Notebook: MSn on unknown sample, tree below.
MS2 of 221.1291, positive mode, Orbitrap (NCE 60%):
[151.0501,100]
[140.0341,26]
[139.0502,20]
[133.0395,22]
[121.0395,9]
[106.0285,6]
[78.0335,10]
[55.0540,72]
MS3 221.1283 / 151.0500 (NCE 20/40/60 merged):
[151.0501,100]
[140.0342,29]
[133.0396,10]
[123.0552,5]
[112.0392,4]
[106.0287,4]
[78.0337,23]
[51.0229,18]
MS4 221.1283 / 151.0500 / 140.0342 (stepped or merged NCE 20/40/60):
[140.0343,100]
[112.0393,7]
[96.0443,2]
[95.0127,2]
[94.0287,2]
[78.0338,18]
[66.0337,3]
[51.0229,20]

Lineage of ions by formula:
C12H17N2O2+, minus C5H10 gives C7H7N2O2+
1. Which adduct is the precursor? [M+H]+
2. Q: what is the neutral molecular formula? C12H16N2O2
3. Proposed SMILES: O=C(O)c1ccc(N2CCCCCC2)nc1
